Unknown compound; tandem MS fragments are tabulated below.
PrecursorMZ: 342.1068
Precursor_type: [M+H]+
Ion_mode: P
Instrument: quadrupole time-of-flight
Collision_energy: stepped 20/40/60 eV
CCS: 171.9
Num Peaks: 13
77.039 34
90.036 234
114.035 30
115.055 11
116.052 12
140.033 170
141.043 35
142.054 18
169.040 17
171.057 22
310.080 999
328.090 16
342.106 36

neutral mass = 341.0987
precursor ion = C15H15F3N3O3+
fragments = 310.080 C14H11F3N3O2+, 141.043 C9H5N2+, 140.033 C4H5F3NO+
formula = C15H14F3N3O3
smiles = C(N(C)C(=O)c1cc(C(=O)OC)nn1-c1ccccc1)C(F)(F)F
